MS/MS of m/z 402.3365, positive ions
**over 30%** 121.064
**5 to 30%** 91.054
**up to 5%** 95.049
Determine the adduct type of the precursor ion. [M+H]+. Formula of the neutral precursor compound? C26H43NO2. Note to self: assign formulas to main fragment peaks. 121.064 C8H9O+, 91.054 C7H7+. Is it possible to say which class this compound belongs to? Phenol ethers. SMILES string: CCCCCCCCC=CCCCCCCCC(=O)NCc1cccc(OC)c1. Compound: (9Z)-N-[(3-Methoxyphenyl)methyl]-9-octadecenamide. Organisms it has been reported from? Lepidium meyenii. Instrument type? Orbitrap ID-X. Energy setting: NCE 60%.
